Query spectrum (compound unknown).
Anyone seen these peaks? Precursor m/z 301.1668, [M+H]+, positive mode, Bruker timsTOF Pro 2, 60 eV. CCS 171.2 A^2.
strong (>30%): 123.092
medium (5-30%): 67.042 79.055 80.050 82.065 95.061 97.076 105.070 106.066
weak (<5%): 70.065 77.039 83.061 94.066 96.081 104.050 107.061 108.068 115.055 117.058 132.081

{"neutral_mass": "300.1586", "precursor_ion": "C16H21N4O2+", "fragments": "123.092 C7H11N2+; 106.066 C7H8N+; 80.050 C5H6N+", "diagnostic_ions": "77.039 = phenyl", "formula": "C16H20N4O2", "rdbe": "9", "groups": "amide, benzene ring, pyrazole", "smiles": "Cc1cc(C)n(C(C)C(=O)NC(C(N)=O)c2ccccc2)n1"}
